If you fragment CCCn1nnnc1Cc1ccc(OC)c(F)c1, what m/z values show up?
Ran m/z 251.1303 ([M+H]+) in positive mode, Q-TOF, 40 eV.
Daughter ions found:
77.0387|6;96.0373|2;105.0340|6;109.0453|2;139.0559|100
Collision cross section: 157.4
